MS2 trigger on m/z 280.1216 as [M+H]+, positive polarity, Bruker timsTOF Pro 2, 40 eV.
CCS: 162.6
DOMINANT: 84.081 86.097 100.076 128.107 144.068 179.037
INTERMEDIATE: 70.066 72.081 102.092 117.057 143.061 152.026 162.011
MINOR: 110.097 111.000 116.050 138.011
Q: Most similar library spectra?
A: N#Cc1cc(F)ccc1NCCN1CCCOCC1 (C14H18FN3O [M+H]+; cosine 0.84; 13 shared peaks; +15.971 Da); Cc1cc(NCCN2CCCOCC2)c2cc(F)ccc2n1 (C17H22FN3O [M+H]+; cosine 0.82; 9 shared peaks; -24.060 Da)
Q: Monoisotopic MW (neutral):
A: 279.1138
Q: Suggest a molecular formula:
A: C14H18ClN3O
Q: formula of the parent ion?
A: C14H19ClN3O+
Q: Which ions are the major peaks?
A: 179.037 C9H8ClN2+; 144.068 C9H8N2+; 128.107 C7H14NO+; 117.057 C8H7N+; 100.076 C5H10NO+; 86.097 C5H12N+; 84.081 C5H10N+; 70.066 C4H8N+
Q: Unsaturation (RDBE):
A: 7
Q: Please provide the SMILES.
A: c1cc(Cl)cc(NCCN2CCCOCC2)c1C#N
Q: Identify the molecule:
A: 4-chloro-2-{[2-(1,4-oxazepan-4-yl)ethyl]amino}benzonitrile
